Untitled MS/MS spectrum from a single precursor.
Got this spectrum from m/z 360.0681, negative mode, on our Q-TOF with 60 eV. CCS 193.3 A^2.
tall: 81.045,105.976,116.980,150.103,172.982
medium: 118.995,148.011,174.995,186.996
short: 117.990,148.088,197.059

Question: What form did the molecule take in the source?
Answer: [M-H]-
Question: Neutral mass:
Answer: 361.0764
Question: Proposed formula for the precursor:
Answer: C16H15ClN5OS-
Question: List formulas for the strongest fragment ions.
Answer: 150.103 C8H12N3-; 148.088 C8H10N3-; 81.045 C4H5N2-
Question: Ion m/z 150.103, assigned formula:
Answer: C8H12N3-
Question: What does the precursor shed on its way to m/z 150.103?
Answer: C8H3ClN2OS
Question: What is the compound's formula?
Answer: C16H16ClN5OS
Question: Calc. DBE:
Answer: 11
Question: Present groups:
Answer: amide, piperidine, thiophene, pyrazole, aryl chloride
Question: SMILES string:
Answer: O=C(c1c[nH]nc1-c1ccc(Cl)s1)N1CCCC(c2ccn[nH]2)C1
